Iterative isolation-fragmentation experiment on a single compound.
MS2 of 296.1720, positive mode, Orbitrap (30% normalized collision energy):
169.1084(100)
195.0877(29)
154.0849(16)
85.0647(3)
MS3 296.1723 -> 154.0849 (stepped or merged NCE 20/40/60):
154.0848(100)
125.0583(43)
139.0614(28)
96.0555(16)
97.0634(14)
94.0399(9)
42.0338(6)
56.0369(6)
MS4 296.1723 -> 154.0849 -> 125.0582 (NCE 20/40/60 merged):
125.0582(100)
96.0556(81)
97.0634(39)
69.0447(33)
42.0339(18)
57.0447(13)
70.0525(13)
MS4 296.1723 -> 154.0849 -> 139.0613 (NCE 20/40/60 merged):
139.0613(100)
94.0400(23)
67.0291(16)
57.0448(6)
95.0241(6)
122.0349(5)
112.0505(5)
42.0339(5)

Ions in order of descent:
C13H22N5O3+ -(C7H12NO2)-> C6H10N4O+ -(CH3N)-> C5H7N3O+
C13H22N5O3+ -(C7H12NO2)-> C6H10N4O+ -(CH3)-> C5H7N4O+
{"adduct": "[M+H]+", "formula": "C13H21N5O3", "smiles": "C1CC(C)(NC(=O)Nc2c(OC)ncnc2N(C)C)CO1"}
